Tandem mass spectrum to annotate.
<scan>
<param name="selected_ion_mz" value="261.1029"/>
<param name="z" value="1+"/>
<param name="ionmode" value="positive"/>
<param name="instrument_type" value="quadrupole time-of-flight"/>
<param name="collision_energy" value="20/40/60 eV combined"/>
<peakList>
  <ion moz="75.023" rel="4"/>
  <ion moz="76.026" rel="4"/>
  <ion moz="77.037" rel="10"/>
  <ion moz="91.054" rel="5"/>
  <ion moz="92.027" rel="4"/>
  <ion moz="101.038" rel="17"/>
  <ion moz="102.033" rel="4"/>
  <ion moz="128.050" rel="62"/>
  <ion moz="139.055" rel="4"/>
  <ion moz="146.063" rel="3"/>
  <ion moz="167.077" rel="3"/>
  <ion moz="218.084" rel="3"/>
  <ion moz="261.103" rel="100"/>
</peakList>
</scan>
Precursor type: [M+H-H2O]+
Formula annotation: C17H14N2O2
Q: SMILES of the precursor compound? N(C(=O)c1nccc2ccccc12)c1ccc(OC)cc1
